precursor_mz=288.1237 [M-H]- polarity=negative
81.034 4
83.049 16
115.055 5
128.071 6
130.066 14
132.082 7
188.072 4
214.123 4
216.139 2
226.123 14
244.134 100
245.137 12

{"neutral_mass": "289.1314", "candidate_formulas": "C16H19NO4 (-1.5 ppm), C6H21Cl2N9 (+4.4 ppm), C17H15N5 (-6.1 ppm), C8H20FN3O7 (+8.5 ppm); 23 CHNOPSFCl formulas within 10 ppm", "formula": "C16H19NO4", "precursor_ion": "C16H18NO4-", "fragments": "244.134 C15H18NO2-; 226.123 C15H16NO-; 214.123 C14H16NO-; 132.082 C9H10N-; 130.066 C9H8N-; 128.071 C6H10NO2-; 115.055 C9H7-; 83.049 C5H7O-", "rdbe": "8", "smiles": "O=C(NC1(C(=O)O)CCc2ccccc21)C1CCCCO1", "instrument": "Bruker timsTOF Pro 2", "collision_energy": "20/40/60 eV combined", "ccs": "184.1"}
